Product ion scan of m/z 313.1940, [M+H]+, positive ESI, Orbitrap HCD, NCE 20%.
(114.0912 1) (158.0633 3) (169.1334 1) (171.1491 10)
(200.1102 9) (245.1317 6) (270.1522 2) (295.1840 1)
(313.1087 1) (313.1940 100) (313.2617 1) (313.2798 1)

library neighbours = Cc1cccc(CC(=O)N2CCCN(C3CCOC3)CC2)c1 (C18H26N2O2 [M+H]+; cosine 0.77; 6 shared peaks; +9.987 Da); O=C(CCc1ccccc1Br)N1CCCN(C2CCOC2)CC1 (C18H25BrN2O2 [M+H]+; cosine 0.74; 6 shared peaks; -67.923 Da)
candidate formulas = C14H30FO4P (+0.5 ppm), C16H28N2O2S (-1.4 ppm), C13H26F2N2O4 (+2.1 ppm), C9H28N8S2 (-3.6 ppm), C18H29ClO2 (+3.6 ppm); 12 CHNOPSFCl formulas within 5 ppm
formula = C16H28N2O2S
fragments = 245.1317 C11H21N2O2S+; 200.1102 C10H18NOS+; 171.1491 C9H19N2O+
smiles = O=C(CSC1CCCC1)N1CCCN(C2CCOC2)CC1
